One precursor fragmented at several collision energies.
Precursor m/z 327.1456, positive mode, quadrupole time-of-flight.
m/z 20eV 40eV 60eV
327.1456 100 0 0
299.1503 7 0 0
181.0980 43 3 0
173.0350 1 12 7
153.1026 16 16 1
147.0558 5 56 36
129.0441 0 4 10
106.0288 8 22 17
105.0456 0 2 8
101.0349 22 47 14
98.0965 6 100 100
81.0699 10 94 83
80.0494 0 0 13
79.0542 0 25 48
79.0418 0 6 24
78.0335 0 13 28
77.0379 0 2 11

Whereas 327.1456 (C17H19N4O3+) is the most intense fragment under gentle conditions, 98.0965 (C6H12N+) prevails under harsh ones.
Q: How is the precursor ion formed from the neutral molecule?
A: [M+H]+
Q: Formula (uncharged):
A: C17H18N4O3
Q: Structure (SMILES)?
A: O=C1CN(C(=O)c2cc(-c3cccnc3)on2)C2CCCCC2N1
